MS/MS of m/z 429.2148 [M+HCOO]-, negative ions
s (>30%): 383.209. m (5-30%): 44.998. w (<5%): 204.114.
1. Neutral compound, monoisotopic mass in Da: 384.2161
2. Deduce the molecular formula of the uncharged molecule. C21H28N4O3
3. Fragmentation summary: 383.209 C21H27N4O3-
4. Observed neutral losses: CH2O2 (formic acid from the adduct) to 383.209
5. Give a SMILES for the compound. O=C(Nc1ccccn1)C1CCN(C(=O)C2CCN(C(=O)C3CC3)CC2)CC1
6. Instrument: Orbitrap ID-X
7. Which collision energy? NCE 20
